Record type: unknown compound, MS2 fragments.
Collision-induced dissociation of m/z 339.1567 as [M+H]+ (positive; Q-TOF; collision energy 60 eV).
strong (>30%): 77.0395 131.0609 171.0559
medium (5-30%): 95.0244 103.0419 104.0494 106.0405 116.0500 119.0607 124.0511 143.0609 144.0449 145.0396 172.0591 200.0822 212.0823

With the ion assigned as [M+H]+, the free molecule has mass 339.1567 - 1.0073 = 338.1494.
Of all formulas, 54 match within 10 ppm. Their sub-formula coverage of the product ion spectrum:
C17H18N6O2 +0.9 ppm, 98%
C14H19FN6O3 -2.5 ppm, 97%
C14H22ClF3N4 +2.7 ppm, 72%
C12H19ClN10 +3.4 ppm, 98%
C15H23N4O3P -4.0 ppm, 97%
Fragments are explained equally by C17H18N6O2 and C12H19ClN10; identified formula C17H18N6O2 (+0.9 ppm, RDBE 12).
Fragment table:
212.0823 C12H10N3O+, loss of C5H9N3O
200.0822 C11H10N3O+, loss of C6H9N3O
171.0559 C10H7N2O+, loss of C7H12N4O
143.0609 C9H7N2+, loss of C8H12N4O2
124.0511 C5H6N3O+, loss of C12H13N3O
106.0405 C5H4N3+, loss of C12H15N3O2
77.0395 C6H5+, loss of C11H14N6O2; phenyl
Portions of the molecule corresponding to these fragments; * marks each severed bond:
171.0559 *c1nccc(Oc2ccccc2)n1
77.0395 *c1ccccc1
Pretty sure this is OC1(Cn2ccnn2)CCN(c2nccc(Oc3ccccc3)n2)C1 - formula checks out as C17H18N6O2.
